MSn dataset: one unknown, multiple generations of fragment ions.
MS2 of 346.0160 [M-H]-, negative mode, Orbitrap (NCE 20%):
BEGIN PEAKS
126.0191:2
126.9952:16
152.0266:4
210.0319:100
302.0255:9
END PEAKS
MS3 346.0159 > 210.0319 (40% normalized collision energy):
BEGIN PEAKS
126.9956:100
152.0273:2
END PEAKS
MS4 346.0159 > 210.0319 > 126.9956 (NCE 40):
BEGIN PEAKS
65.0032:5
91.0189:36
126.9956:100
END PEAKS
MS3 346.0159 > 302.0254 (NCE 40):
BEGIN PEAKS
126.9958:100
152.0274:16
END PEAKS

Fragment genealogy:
C13H13ClNO6S- -(C3H4O4S)-> C10H9ClNO2- -(C4H5NO)-> C6H4ClO-
C13H13ClNO6S- -(CO2)-> C12H13ClNO4S-
FORMULA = C13H14ClNO6S
SMILES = O=C(O)C1CS(=O)(=O)CCN1C(=O)COc1ccccc1Cl
